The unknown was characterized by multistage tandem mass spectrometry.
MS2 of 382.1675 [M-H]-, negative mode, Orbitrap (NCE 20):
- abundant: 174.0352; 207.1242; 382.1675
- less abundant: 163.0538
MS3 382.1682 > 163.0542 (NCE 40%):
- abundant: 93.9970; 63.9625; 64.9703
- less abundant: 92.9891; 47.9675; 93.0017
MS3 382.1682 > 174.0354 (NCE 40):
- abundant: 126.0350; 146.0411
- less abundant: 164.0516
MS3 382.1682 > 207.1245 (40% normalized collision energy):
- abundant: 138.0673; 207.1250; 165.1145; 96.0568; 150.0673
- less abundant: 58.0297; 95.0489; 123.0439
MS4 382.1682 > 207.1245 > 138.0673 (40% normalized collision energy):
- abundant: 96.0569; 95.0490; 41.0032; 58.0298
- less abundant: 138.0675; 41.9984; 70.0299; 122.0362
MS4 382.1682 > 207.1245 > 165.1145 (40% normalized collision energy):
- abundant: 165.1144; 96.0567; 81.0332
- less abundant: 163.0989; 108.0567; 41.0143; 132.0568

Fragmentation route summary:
C20H21FN5O2- -(C10H6FNO)-> C10H15N4O- -(C4H7N)-> C6H8N3O-
C20H21FN5O2- -(C10H6FNO)-> C10H15N4O- -(C2H2O)-> C8H13N4-
Proposed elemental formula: C20H22FN5O2. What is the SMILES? CC(=O)Nc1cn[nH]c1C1CCCN(C(=O)Cc2c[nH]c3cc(F)ccc23)C1.
